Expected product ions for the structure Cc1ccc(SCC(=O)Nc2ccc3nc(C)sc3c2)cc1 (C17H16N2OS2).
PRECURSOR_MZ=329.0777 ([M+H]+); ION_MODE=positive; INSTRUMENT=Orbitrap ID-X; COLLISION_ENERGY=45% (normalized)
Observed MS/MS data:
163.045[6] "C9H9NS+"|164.040[7] "C8H8N2S+"|177.048[2] "C9H9N2S+"|205.043[100] "C10H9N2OS+"|329.078[5] "C17H17N2OS2+"
